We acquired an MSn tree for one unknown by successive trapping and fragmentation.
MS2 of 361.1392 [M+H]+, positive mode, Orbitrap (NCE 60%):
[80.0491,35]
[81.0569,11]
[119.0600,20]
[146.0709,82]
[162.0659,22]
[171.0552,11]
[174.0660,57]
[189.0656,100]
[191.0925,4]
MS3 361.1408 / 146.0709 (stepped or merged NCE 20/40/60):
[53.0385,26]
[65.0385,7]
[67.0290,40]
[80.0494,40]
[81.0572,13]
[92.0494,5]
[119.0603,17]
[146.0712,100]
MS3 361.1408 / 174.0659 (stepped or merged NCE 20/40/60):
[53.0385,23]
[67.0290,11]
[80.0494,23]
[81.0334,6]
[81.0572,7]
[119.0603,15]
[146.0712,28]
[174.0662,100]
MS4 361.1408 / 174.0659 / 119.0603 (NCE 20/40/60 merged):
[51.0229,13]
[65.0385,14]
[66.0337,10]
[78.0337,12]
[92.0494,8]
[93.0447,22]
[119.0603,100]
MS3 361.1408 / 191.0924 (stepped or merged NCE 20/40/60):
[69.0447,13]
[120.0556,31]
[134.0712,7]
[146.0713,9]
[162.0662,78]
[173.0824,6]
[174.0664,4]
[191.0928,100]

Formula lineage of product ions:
C19H17N6O2+, minus C11H9N3O2 gives C8H8N3+
C19H17N6O2+, minus C10H9N3O gives C9H8N3O+, minus C2HNO gives C7H7N2+
C19H17N6O2+, minus C10H6N2O gives C9H11N4O+
Chemical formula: C19H16N6O2
In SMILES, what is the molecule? O=C(c1cc(-c2ccccc2)n[nH]1)N1CCc2nc3cc[nH]n3c(=O)c2C1
Compound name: 7-[(3-phenyl-1H-pyrazol-5-yl)carbonyl]-5,6,7,8-tetrahydropyrazolo[1,5-a]pyrido[4,3-d]pyrimidin-9(1H)-one
